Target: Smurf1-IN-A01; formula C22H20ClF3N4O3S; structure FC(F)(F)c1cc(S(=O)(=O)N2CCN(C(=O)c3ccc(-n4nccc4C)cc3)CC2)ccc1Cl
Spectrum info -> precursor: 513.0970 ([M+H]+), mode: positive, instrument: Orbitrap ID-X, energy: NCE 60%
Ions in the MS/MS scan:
56.0495 8
68.0495 2
85.0761 15
116.0496 2
130.0652 5
134.0602 6
157.0762 20
158.0840 81
172.0998 6
178.9873 7
185.0712 100
190.0740 7
202.0977 5
206.9935 9
242.9495 2
